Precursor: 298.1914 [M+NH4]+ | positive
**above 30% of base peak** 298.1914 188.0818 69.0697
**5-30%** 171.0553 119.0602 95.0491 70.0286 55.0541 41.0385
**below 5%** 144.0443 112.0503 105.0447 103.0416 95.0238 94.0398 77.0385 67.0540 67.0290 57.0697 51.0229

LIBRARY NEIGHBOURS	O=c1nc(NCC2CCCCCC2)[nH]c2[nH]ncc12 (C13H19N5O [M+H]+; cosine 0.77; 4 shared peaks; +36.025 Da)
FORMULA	C18H20N2O
FRAGMENTS	119.0602 C7H7N2+, 77.0385 C6H5+, 70.0286 C3H4NO+, 55.0541 C4H7+, 41.0385 C3H5+
SMILES	NC(C(=O)N1CCCc2ccccc2C1)c1ccccc1
INSTRUMENT	Orbitrap ID-X, MSn scans merged into one pseudo-MS2
COLLISION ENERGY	NCE 20/40/45/60 merged
